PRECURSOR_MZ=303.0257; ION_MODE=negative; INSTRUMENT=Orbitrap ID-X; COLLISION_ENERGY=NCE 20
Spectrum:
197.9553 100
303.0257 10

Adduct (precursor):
[M-H]-
What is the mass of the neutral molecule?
304.0340
Which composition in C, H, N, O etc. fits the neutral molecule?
C14H12N2O2S2
How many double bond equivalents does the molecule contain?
10
Propose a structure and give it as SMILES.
Cc1ccc(CSc2nc3[nH]c(O)cc(=O)c3s2)cc1
